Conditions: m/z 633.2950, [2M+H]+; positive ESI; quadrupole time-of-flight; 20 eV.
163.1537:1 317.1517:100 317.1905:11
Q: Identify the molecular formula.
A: C17H20N2O4
